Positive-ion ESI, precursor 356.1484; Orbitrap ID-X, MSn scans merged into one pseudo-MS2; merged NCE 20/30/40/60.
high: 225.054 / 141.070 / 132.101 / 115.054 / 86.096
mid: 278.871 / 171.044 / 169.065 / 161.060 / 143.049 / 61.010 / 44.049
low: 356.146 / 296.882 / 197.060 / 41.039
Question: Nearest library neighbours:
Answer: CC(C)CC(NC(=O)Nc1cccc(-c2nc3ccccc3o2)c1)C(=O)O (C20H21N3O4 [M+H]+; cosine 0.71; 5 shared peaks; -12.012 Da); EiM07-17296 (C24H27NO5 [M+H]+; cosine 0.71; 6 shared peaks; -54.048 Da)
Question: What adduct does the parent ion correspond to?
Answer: [M+H]+
Question: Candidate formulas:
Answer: C15H22ClN5O3 (0.0 ppm), C20H21NO5 (-2.4 ppm), C10H23Cl2N9O (+2.4 ppm); 33 CHNOPSFCl formulas within 5 ppm
Question: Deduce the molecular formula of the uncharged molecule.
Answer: C20H21NO5
Question: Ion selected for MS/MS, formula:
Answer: C20H22NO5+
Question: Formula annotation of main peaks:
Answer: 225.054 C14H9O3+, 132.101 C6H14NO2+, 86.096 C5H12N+
Question: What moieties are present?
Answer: carboxylic acid, phenol, secondary amine, benzene ring
Question: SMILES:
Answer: CC(C)CC(NCc1c(O)ccc2c1oc(=O)c1ccccc12)C(=O)O
Question: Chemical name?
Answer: N-[(3-HYDROXY-6-OXO-6H-BENZO[C]CHROMEN-4-YL)METHYL]-L-LEUCINE
